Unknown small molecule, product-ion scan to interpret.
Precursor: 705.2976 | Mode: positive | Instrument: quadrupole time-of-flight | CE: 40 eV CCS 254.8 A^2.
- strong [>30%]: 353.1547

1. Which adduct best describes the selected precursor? [2M+H]+
2. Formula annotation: C17H24N2O4S
3. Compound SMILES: COc1ccc(C(=O)N2CCCCC2)cc1S(=O)(=O)N1CCCC1
